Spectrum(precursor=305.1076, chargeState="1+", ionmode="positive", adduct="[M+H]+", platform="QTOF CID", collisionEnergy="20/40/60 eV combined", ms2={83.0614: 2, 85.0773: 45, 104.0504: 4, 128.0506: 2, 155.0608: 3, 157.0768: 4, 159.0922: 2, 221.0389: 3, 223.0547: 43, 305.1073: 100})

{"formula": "C14H16N4O2S", "smiles": "O=S(=O)(c1cnc(-c2ccccc2)nc1)N1CCNCC1", "name": "2-phenyl-5-(piperazine-1-sulfonyl)pyrimidine"}
